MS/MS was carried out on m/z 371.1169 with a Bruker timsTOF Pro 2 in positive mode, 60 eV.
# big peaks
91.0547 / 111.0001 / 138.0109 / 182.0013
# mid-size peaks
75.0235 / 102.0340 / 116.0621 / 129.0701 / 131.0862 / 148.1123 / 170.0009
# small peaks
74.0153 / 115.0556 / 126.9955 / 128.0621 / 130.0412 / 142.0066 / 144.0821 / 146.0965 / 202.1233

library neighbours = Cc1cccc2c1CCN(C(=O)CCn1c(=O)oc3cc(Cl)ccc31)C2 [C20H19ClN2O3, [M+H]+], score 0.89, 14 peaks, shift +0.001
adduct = [M+H]+
formula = C20H19ClN2O3
smiles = CC1Cc2ccccc2CN1C(=O)CCn1c(=O)oc2cc(Cl)ccc21
